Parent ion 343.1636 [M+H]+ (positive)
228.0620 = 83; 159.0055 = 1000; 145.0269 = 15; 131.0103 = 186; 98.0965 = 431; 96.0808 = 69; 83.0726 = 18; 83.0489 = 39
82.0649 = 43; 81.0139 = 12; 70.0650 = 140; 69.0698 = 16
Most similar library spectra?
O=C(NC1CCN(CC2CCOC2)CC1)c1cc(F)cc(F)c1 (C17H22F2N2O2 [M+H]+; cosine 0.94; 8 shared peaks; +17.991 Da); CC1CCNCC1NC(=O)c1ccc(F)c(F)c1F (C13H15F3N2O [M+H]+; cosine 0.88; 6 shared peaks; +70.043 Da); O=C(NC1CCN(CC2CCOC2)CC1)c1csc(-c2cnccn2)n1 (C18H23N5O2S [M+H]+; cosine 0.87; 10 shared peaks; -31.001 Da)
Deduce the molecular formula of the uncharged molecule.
C17H21F3N2O2
SMILES:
O=C(NC1CCN(CC2CCOC2)CC1)c1cc(F)c(F)c(F)c1
Instrument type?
Bruker timsTOF Pro 2
Collision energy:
60 eV
Collision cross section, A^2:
179.9
